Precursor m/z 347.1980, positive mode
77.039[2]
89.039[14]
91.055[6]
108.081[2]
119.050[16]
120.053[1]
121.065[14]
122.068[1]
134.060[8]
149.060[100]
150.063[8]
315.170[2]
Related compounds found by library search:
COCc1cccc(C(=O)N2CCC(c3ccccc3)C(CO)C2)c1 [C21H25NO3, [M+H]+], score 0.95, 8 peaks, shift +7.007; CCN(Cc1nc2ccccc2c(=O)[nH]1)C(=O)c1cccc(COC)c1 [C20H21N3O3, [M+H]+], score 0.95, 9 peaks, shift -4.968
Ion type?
[M+H]+
What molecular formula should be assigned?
C19H26N2O4
Assign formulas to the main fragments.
149.060 C9H9O2+, 134.060 C8H8NO+, 121.065 C8H9O+, 119.050 C8H7O+, 89.039 C7H5+
Best-matching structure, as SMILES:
COCc1cccc(C(=O)N2CCC(C3CCC(C(N)=O)O3)CC2)c1
MS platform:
Bruker timsTOF Pro 2
Which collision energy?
40 eV
CCS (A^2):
181.7
